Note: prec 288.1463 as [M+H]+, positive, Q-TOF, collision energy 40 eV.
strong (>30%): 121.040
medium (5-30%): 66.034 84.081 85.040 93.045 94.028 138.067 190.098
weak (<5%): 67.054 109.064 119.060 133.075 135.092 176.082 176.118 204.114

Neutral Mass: 287.1382
Precursor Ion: C14H18N5O2+
Fragments: 121.040 C6H5N2O+; 93.045 C5H5N2+; 85.040 C3H5N2O+; 84.081 C5H10N+; 66.034 C4H4N+
Formula: C14H17N5O2
Rdbe: 9
Groups: amide; pyrazole; pyrimidine
Smiles: Cc1ncncc1C(=O)NC1CCCC1Oc1cn[nH]c1
